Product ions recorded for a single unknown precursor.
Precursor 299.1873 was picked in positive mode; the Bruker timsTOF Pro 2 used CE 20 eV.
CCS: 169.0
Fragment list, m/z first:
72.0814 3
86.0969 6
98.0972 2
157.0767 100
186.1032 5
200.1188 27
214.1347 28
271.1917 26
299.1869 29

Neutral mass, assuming [M+H]+: 299.1873 - 1.0073 = 298.1800 Da.
Only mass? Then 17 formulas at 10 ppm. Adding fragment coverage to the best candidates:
C17H22N4O +2.2 ppm, 100%
C15H27N2O2P -3.3 ppm, 49%
C9H26N6O3S +4.4 ppm, 100%
Result: C17H22N4O (+2.2 ppm, RDBE 9). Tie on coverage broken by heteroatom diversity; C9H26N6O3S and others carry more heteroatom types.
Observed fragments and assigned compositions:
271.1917 C16H23N4+, loss of carbon monoxide (CO)
214.1347 C13H16N3+, loss of C4H7NO
200.1188 C12H14N3+, loss of C5H9NO
157.0767 C10H9N2+, loss of C7H14N2O
86.0969 C5H12N+, loss of C12H11N3O
Conclusion: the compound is CCN1CCCN(Cc2ccn(-c3ccccc3)n2)CC1=O, formula C17H22N4O.
